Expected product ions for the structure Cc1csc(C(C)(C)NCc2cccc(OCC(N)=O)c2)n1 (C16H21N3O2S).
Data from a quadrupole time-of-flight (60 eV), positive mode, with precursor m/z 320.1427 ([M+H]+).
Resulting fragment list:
68.050 (5, C4H6N+), 73.011 (27), 77.039 (12, C6H5+), 79.054 (8, C6H7+), 100.022 (26, C4H6NS+), 107.049 (87, C7H7O+), 112.022 (12), 140.053 (100, C7H10NS+), 164.071 (10, C9H10NO2+)
Collision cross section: 166.8
